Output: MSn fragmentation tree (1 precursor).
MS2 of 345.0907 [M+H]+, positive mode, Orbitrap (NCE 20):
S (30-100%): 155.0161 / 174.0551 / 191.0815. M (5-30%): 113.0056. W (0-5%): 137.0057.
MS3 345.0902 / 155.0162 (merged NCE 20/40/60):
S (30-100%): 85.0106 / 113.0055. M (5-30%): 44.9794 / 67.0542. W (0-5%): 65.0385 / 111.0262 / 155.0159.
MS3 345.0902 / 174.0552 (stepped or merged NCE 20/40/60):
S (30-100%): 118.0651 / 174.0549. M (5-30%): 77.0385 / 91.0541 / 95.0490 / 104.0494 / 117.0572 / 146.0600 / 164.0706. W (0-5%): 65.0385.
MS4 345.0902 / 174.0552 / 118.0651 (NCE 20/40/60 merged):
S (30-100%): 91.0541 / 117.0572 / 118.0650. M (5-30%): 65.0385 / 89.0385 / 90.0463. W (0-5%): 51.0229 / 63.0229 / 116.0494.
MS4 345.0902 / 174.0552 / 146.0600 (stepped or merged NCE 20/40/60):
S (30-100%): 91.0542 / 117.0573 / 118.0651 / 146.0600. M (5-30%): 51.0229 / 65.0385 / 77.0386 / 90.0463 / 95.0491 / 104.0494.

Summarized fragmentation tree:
C17H17N2O4S+, minus C10H10N2O2 gives C7H7O2S+
C17H17N2O4S+, minus C7H9NO2S gives C10H8NO2+, minus C2O2 gives C8H8N+
C17H17N2O4S+, minus C7H9NO2S gives C10H8NO2+, minus CO gives C9H8NO+
FORMULA: C17H16N2O4S
SMILES: O=C(O)CC(NC(=O)c1ccc2c(c1)CCC(=O)N2)c1cccs1
